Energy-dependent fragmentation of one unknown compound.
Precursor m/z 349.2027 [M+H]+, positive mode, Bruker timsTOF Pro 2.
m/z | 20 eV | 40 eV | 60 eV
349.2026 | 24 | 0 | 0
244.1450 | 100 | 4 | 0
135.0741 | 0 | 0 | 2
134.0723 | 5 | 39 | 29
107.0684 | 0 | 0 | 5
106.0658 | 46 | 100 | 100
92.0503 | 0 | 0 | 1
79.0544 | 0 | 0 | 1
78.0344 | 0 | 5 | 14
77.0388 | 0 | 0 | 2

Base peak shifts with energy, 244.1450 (C14H18N3O+) first, then 106.0658 (C7H8N+) at the top of the ramp.
- Label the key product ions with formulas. 244.1450 C14H18N3O+, 134.0723 C7H8N3+, 106.0658 C7H8N+, 78.0344 C5H4N+
- Suggest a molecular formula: C21H24N4O
- Compound: 3-cyclobutyl-N-{1-[2-(pyridin-2-yl)ethyl]-1H-1,3-benzodiazol-2-yl}propanamide
- Identify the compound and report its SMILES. C(Cc1ccccn1)n1c(NC(=O)CCC2CCC2)nc2ccccc21
